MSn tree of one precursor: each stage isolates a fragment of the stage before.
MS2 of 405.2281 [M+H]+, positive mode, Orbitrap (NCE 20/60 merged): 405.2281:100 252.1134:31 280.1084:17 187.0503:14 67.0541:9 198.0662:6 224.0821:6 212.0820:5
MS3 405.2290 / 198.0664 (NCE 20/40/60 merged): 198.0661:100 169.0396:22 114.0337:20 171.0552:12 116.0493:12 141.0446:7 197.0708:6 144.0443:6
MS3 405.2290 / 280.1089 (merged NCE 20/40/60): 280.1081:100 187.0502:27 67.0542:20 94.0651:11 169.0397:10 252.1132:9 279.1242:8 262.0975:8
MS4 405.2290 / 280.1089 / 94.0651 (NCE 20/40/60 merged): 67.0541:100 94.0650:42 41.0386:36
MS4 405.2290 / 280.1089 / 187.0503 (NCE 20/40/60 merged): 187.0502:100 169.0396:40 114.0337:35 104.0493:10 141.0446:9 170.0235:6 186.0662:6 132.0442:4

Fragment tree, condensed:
C24H29N4O2+, minus C13H21NO gives C11H8N3O+
C24H29N4O2+, minus C8H15N gives C16H14N3O2+, minus C10H6N2O2 gives C6H8N+
What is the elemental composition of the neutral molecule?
C24H28N4O2
Structure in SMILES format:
O=C(NCCC1=CCCCC1)C1CCCN(c2ncnc3c2oc2ccccc23)C1
